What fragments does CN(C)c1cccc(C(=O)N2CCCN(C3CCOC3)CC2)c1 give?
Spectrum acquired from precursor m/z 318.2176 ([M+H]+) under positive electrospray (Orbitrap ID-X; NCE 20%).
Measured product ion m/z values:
low: [169.1338 [C9H17N2O+]]
mid: [205.1338 [C12H17N2O+]]
high: [148.0758 [C9H10NO+], 318.2178 [C18H28N3O2+]]
